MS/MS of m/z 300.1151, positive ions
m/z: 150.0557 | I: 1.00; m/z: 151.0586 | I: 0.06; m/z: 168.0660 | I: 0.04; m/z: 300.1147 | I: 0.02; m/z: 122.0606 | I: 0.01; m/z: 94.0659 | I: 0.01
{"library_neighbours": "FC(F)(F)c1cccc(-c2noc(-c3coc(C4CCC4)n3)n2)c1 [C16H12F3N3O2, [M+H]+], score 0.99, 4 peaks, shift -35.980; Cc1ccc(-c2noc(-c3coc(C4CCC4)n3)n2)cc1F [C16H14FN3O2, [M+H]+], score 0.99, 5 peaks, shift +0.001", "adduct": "[M+H]+", "neutral_mass": "299.1070", "candidate_formulas": "C11H17F4N3S (-0.4 ppm), C8H16ClF2N7O (+1.8 ppm), C16H14FN3O2 (+2.7 ppm), C11H15ClFN7 (+5.6 ppm), C11H14F5N3O (+7.1 ppm); 31 CHNOPSFCl formulas within 10 ppm", "formula": "C16H14FN3O2", "groups": "benzene ring, aryl fluoride", "smiles": "Cc1cc(-c2noc(-c3coc(C4CCC4)n3)n2)ccc1F", "instrument": "Bruker timsTOF Pro 2", "collision_energy": "20 eV", "ccs": "171.8"}
